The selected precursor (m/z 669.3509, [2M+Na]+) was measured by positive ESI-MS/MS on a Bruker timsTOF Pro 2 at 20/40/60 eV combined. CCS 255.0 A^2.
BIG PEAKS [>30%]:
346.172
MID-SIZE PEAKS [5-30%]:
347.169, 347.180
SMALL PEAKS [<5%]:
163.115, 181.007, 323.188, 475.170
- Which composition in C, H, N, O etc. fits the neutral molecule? C17H23F2N3O
- Deduce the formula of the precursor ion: C34H46F4N6NaO2+
